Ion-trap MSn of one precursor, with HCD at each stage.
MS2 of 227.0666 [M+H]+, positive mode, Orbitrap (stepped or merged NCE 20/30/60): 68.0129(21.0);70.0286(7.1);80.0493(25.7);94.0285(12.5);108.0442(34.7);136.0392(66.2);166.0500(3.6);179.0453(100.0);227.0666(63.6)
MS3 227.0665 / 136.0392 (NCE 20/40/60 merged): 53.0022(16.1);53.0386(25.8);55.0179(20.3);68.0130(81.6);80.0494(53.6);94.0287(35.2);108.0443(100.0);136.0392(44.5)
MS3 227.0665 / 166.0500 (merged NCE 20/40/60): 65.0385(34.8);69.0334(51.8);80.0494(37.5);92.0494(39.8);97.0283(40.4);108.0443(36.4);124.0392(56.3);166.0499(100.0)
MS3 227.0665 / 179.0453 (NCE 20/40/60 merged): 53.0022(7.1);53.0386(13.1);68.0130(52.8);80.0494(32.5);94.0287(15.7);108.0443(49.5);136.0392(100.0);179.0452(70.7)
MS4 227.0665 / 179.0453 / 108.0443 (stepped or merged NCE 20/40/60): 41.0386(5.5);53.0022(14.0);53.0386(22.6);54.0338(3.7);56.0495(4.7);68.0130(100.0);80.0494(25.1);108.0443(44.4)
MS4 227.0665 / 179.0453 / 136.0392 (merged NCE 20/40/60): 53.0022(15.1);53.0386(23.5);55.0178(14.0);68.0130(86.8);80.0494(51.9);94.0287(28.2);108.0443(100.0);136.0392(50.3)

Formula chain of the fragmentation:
C9H11N2O5+, minus C2H5NO3 gives C7H6NO2+
C9H11N2O5+, minus CH3NO2 gives C8H8NO3+
C9H11N2O5+, minus CH4O2 gives C8H7N2O3+, minus CHNO gives C7H6NO2+
Formula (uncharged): C9H10N2O5. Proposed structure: O=c1ccn2c(n1)OC1C(O)C(CO)OC12.
